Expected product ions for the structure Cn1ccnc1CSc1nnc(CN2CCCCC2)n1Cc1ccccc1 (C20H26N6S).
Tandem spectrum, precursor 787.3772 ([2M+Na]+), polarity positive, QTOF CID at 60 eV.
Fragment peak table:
major [above 30% of base peak]: m/z 405.184
moderate [5-30%]: m/z 308.096
minor [below 5%]: m/z 226.043	280.159
